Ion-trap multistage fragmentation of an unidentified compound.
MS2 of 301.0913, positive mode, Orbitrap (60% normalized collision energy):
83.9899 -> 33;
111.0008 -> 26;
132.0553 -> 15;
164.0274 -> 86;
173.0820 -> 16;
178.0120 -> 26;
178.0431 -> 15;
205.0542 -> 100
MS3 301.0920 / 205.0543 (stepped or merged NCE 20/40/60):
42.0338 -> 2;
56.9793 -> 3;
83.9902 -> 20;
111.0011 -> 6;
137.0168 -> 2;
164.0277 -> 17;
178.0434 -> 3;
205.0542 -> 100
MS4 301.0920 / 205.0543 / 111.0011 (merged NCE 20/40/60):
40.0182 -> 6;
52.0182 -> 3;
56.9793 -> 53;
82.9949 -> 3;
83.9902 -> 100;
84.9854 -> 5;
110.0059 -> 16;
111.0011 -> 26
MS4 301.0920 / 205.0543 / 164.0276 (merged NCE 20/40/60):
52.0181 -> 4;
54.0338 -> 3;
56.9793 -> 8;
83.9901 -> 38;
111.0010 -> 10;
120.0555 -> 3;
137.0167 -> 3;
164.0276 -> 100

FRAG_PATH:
C15H14FN4S+, minus C6H5F gives C9H9N4S+, minus C5H6N2 gives C4H3N2S+
C15H14FN4S+, minus C6H5F gives C9H9N4S+, minus C2H3N gives C7H6N3S+
1. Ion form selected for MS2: [M+H]+
2. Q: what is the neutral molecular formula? C15H13FN4S
3. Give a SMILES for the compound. Cc1cc(C)n(-c2nccnc2Sc2ccccc2F)n1
